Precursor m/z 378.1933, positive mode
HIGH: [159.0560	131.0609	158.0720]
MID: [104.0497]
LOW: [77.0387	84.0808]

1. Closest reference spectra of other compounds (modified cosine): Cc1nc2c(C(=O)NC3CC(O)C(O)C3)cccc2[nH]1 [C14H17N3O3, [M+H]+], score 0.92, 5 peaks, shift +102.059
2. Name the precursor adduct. [M+H]+
3. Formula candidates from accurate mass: C15H28ClF4N3O (+0.8 ppm), C21H23N5O2 (+2.2 ppm), C20H28ClN3O2 (-2.6 ppm), C19H33Cl2NO2 (-7.5 ppm); 60 CHNOPSFCl formulas within 10 ppm
4. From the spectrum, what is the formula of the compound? C21H23N5O2
5. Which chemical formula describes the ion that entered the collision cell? C21H24N5O2+
6. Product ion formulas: 159.0560 C9H7N2O+, 158.0720 C9H8N3+, 131.0609 C8H7N2+, 104.0497 C7H6N+, 77.0387 C6H5+
7. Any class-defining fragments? 84.0808 = tetrahydropyridinium (piperidine type); 77.0387 = phenyl
8. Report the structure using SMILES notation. Cc1ccn2cc(C(=O)NC3CCN(C(=O)Nc4ccccc4)CC3)nc2c1
9. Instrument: Bruker timsTOF Pro 2
10. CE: 60 eV
11. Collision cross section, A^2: 181.4
